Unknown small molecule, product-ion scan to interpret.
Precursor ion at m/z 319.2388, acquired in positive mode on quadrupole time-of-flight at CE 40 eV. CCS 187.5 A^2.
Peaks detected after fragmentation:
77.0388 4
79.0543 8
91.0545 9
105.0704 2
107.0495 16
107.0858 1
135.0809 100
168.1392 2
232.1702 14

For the [M+H]+ case the neutral comes to 319.2388 - 1.0073 = 318.2315 Da.
Entry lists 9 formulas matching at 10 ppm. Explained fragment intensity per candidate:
C19H30N2O2 +2.5 ppm, 100%
C14H31ClN6 +5.2 ppm, 85%
C14H28F2N6 -8.9 ppm, 82%
Fragment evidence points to C19H30N2O2; deviation +2.5 ppm, 6 rings plus double bonds.
Fragments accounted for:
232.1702 C15H22NO+, loss of C4H9NO
135.0809 C9H11O+, loss of C10H20N2O
107.0495 C7H7O+, loss of C12H24N2O
91.0545 C7H7+, loss of C12H24N2O2; benzyl/tropylium
79.0543 C6H7+, loss of C13H24N2O2
77.0388 C6H5+, loss of C13H26N2O2; phenyl
Cleaved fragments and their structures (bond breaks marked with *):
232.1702 *C1(NCc2cccc(OCC)c2)CCCCC1
135.0809 *Cc1cccc(OCC)c1
91.0545 *Cc1cccc(*)c1
77.0388 *c1cccc(*)c1
Final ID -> c1ccc(CNC2(C(=O)NCCC)CCCCC2)cc1OCC | C19H30N2O2
